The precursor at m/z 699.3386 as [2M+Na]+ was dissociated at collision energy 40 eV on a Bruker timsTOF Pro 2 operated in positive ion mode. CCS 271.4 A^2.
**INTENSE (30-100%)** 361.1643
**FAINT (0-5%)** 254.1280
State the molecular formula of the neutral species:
C19H22N4O2
Assigned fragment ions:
361.1643 C19H22N4NaO2+
Enter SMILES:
C(=O)(NCC1CC(=O)N(C2CC2)C1c1cccnc1)c1[nH]ccc1C
Compound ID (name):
N-{[(2R,3S)-1-cyclopropyl-5-oxo-2-(pyridin-3-yl)pyrrolidin-3-yl]methyl}-3-methyl-1H-pyrrole-2-carboxamide
